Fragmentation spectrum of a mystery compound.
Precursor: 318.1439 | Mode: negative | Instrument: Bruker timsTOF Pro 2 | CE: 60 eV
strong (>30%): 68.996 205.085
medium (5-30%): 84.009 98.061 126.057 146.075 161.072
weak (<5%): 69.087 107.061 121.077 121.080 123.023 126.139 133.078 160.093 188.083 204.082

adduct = [M-H]-
fragments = 188.083 C10H10N3O-; 161.072 C9H9N2O-; 126.057 C6H8NO2-; 98.061 C5H8NO-; 68.996 CF3-
formula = C14H20F3N3O2
rdbe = 5
smiles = CC(C)C(NC(=O)c1cc(C2CC2)n(C)n1)C(O)C(F)(F)F
